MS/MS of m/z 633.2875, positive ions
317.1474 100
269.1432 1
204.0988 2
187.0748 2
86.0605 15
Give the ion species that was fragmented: [2M+H]+. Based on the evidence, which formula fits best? C15H19F3N2O2. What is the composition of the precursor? C30H39F6N4O4+. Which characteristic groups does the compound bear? amide, alcohol, secondary amine, benzene ring, pyrrolidine, trifluoromethyl. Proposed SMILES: CC(Cc1ccc(C(F)(F)F)cc1)NC(=O)C1CC(O)CN1. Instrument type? Bruker timsTOF Pro 2. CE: 20/40/60 eV combined. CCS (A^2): 223.4.
